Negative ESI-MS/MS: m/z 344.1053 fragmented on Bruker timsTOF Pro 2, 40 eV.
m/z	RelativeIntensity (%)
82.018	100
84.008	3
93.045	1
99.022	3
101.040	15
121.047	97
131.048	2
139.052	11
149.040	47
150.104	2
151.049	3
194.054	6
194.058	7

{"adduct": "[M-H]-", "formula": "C17H16FN3O4", "fragments": "149.040 C9H6FO-, 139.052 C6H7N2O2-, 121.047 C8H6F-, 101.040 C8H5-, 84.008 C3H2NO2-", "rdbe": "11", "smiles": "Cc1c(C(=O)NC2COCC2Oc2cn[nH]c2)oc2ccc(F)cc12"}
